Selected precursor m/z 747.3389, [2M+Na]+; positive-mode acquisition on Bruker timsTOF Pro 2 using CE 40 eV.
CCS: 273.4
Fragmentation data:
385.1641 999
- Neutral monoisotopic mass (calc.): 362.1743
- what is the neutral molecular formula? C21H22N4O2
- Hydrogen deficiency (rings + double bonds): 13
